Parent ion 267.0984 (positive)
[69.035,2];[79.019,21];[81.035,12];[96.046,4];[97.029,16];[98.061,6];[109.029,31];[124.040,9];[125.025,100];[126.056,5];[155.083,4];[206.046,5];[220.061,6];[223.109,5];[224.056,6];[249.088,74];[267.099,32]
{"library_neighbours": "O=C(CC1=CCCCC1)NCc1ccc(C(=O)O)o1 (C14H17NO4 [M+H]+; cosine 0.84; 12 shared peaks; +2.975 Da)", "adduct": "[M+H]+", "formula": "C12H14N2O5", "precursor_ion": "C12H15N2O5+", "fragments": "249.088 C12H13N2O4+, 220.061 C11H10NO4+, 125.025 C6H5O3+, 124.040 C6H6NO2+, 109.029 C6H5O2+, 97.029 C5H5O2+, 81.035 C5H5O+, 79.019 C5H3O+", "smiles": "CN1CC(C(=O)NCc2ccc(C(=O)O)o2)CC1=O", "name": "5-{[(1-methyl-5-oxopyrrolidin-3-yl)formamido]methyl}furan-2-carboxylic acid", "instrument": "Bruker timsTOF Pro 2", "collision_energy": "stepped 20/40/60 eV", "ccs": "149.8"}
